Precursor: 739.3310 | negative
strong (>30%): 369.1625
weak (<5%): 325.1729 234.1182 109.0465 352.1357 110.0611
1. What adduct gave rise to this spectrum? [2M-H]-
2. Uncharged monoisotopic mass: 370.1693
3. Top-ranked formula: C21H23FN2O3
4. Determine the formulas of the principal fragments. 369.1625 C21H22FN2O3-
5. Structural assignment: O=C(O)C1CCC(C(=O)N(Cc2ccccc2)Cc2ccc(F)cc2)CN1
6. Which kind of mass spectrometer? Bruker timsTOF Pro 2
7. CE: 20/40/60 eV combined
8. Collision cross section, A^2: 273.0
